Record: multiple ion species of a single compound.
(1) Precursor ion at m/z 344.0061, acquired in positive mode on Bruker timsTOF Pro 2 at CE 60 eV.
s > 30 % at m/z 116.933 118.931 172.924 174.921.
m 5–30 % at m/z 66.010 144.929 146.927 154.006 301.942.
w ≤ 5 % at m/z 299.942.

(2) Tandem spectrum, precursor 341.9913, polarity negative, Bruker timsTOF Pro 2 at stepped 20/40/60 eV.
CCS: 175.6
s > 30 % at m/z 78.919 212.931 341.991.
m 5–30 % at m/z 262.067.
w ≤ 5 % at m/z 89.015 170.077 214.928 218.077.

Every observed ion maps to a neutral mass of 342.9988 from 344.0061 as [M+H]+; 342.9986 from 341.9913 as [M-H]-.
{"formula": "C12H14BrN3O2S", "fragments": "from the [M+H]+ precursor, 172.924 C5H2BrO2+; 144.929 C4H2BrO+; 116.933 C3H2Br+", "smiles": "CCC(CC)c1nnc(NC(=O)c2ccc(Br)o2)s1", "name": "5-bromo-N-[5-(pentan-3-yl)-1,3,4-thiadiazol-2-yl]furan-2-carboxamide"}
